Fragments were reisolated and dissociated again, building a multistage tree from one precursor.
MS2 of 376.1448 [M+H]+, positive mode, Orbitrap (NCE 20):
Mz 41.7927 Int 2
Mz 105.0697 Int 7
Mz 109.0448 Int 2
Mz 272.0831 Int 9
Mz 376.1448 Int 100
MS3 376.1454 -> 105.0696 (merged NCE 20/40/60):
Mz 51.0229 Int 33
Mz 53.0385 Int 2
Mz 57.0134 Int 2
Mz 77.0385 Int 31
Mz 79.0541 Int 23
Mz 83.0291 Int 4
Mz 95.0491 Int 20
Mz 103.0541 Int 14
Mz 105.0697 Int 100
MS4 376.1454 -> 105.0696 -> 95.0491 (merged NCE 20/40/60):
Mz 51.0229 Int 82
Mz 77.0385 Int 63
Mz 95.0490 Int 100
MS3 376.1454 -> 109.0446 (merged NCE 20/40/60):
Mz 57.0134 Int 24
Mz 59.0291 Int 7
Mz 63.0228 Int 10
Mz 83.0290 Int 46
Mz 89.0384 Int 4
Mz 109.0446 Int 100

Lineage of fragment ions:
C22H19FN3O2+ -(C14H10FN3O2)-> C8H9+
C22H19FN3O2+ -(C15H13N3O2)-> C7H6F+
Top-ranked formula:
C22H18FN3O2
Proposed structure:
O=c1c2ncccc2n(Cc2ccccc2F)c(=O)n1CCc1ccccc1
